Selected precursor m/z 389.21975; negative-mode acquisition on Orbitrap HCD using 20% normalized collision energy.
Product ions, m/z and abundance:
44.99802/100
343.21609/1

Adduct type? [M+HCOO]-
Computed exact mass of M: 344.2212
Formula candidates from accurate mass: C19H28N4O2 (+0.9 ppm), C12H28N10S (-1.1 ppm), C9H29FN10OS (-4.4 ppm); 15 CHNOPSFCl formulas within 5 ppm
What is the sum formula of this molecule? C19H28N4O2
Determine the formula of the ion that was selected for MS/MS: C20H29N4O4-
Proposed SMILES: CC(C)C(=O)NC1CCCN(C(=O)c2cccnc2N2CCCC2)C1
